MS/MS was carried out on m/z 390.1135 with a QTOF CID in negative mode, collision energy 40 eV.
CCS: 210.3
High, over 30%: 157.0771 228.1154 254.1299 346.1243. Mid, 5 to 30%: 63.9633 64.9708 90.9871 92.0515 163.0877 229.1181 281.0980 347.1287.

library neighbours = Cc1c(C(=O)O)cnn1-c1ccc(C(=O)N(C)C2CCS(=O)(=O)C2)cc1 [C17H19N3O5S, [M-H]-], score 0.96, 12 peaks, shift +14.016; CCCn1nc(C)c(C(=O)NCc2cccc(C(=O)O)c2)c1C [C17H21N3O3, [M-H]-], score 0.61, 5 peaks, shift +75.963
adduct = [M-H]-
formula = C18H21N3O5S
fragments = 346.1243 C17H20N3O3S-; 254.1299 C15H16N3O-; 228.1154 C13H14N3O-; 157.0771 C10H9N2-; 90.9871 C2H3O2S-
groups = carboxylic acid, amide, sulfone, benzene ring, pyrazole
smiles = CCN(C(=O)c1ccc(-n2ncc(C(=O)O)c2C)cc1)C1CCS(=O)(=O)C1
